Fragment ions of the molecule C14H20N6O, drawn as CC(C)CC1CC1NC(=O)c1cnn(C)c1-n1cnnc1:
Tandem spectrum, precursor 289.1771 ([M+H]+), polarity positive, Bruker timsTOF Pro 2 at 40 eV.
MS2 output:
strong (>30%): 149.0463
medium (5-30%): 134.0356 176.0576
weak (<5%): 133.0513
Ion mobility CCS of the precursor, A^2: 177.1
